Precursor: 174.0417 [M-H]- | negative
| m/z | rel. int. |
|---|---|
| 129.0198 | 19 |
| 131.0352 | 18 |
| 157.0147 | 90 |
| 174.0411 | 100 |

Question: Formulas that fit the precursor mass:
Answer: C7H13NS2 (+0.2 ppm), C7H5N5O (-2.5 ppm)
Question: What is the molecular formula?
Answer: C7H5N5O
Question: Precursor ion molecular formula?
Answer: C7H4N5O-
Question: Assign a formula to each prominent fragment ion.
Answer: 157.0147 C7HN4O-, 131.0352 C6H3N4-, 129.0198 C6HN4-
Question: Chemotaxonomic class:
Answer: Organoheterocyclic compounds / Pyrrolopyrimidines
Question: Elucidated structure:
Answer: N#Cc1c[nH]c2[nH]c(N)nc(=O)c12
Question: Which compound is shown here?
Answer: 2-AMINO-4-OXO-4,7-DIHYDRO-3H-PYRROLO[2,3-D]PYRIMIDINE-5-CARBONITRILE
Question: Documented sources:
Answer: Streptomyces qinglanensis, Escherichia coli
Question: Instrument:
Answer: Orbitrap ID-X
Question: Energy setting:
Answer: NCE 20/30/60 merged
